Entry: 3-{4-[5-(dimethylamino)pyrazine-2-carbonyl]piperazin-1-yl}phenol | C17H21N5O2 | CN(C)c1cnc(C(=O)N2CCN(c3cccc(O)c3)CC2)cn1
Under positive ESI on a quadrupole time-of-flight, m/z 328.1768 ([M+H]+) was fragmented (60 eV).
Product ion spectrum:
**Tall (> 30 %)** 80.0373 [C4H4N2+], 95.0607 [C5H7N2+]
**Medium (5–30 %)** 122.0717 [C6H8N3+]
**Short (≤ 5 %)** 150.0659 [C7H8N3O+]
